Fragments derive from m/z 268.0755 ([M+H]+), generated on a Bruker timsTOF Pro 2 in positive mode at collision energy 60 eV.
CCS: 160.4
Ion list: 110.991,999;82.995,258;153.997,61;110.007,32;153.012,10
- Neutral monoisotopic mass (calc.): 267.0678
- Parent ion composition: C11H14N3O3S+
- What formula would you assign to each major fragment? 153.997 C6H4NO2S+, 110.991 C5H3OS+, 82.995 C4H3S+
- What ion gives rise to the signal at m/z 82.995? C4H3S+
- Neutral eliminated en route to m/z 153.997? C5H10N2O
- Molecular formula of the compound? C11H13N3O3S
- Molecular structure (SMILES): CN1CCC(NC(=O)c2ccc(C(N)=O)s2)C1=O
